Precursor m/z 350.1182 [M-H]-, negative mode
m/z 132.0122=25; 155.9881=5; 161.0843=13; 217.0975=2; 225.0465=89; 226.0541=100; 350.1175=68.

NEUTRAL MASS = 351.1253
CANDIDATE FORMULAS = C16H21N3O4S (+0.6 ppm), C18H23Cl2N3 (-4.1 ppm), C22H16F3N (+5.7 ppm), C20H13N7 (+6.4 ppm), C12H17N9O2S (+8.2 ppm); 74 CHNOPSFCl formulas within 10 ppm
FORMULA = C16H21N3O4S
SMILES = CC(C)c1nnc(COc2ccc(S(=O)(=O)NCC3CC3)cc2)o1
INSTRUMENT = Bruker timsTOF Pro 2
COLLISION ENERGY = 20 eV
CCS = 186.5
